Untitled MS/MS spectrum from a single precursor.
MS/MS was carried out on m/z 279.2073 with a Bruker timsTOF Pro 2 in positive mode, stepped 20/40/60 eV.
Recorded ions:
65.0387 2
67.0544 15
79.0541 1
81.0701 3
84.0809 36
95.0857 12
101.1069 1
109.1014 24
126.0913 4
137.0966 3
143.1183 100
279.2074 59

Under [M+H]+, neutral M equals 279.2073 - 1.0073 = 278.2000 Da.
Only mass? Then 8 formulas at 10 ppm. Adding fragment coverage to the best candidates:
C13H27FN2O3 -2.0 ppm, 68%
C16H26N2O2 +2.1 ppm, 99%
C9H23FN8O +7.7 ppm, 97%
Note: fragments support C16H26N2O2 best. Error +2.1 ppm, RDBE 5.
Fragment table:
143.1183 C7H15N2O+, loss of C9H12O
126.0913 C7H12NO+, loss of C9H15NO
109.1014 C8H13+, loss of C8H14N2O2
95.0857 C7H11+, loss of C9H16N2O2
84.0809 C5H10N+, loss of C11H17NO2; tetrahydropyridinium (piperidine type)
81.0701 C6H9+, loss of C10H18N2O2
67.0544 C5H7+, loss of C11H20N2O2
Solution: N-[1-(2-{bicyclo[2.2.1]heptan-2-yl}acetyl)piperidin-4-yl]acetamide (C16H26N2O2), SMILES CC(=O)NC1CCN(C(=O)CC2CC3CCC2C3)CC1.
Stereochemistry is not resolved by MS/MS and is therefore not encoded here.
